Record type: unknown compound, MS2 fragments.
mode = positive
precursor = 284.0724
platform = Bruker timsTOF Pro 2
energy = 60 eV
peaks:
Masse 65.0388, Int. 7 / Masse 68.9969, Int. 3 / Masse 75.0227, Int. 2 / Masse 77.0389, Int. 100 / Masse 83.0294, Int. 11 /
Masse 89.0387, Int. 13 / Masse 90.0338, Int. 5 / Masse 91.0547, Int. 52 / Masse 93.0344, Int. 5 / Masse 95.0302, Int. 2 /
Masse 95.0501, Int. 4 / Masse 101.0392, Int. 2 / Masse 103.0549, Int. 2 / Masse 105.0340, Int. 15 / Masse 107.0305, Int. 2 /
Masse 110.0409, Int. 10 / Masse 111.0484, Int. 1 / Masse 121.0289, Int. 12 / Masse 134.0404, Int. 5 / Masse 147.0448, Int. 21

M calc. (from [M+H]+): 284.0724 - 1.0073 = 283.0651 Da
formula_candidates=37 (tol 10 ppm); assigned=C16H10FNO3; error=+2.3 ppm; rdbe=12
Fragments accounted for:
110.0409 C6H5FN+, loss of C10H6O3
105.0340 C7H5O+, loss of C9H6FNO2
90.0338 C6H4N+, loss of C10H7FO3
77.0389 C6H5+, loss of C10H6FNO3; phenyl
Which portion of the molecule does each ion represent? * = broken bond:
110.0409 *Nc1ccccc1F
90.0338 *Nc1ccccc1*
77.0389 *c1ccccc1*
Annotation: O=C(Nc1ccccc1F)c1cc(=O)c2ccccc2o1, C16H10FNO3
